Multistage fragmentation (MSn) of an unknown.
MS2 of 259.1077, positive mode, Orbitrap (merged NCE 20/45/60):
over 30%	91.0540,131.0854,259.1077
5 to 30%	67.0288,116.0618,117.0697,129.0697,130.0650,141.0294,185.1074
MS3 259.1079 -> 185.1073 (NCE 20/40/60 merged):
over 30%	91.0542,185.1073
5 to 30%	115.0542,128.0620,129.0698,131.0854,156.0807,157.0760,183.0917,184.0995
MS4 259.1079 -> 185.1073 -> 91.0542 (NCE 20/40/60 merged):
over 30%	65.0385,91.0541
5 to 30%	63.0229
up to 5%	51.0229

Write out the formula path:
C14H15N2O3+ -(C2H2O3)-> C12H13N2+ -(C5H6N2)-> C7H7+
adduct	[M+H]+
formula	C14H14N2O3
smiles	O=C(O)c1coc(N2CCC(c3ccccc3)C2)n1
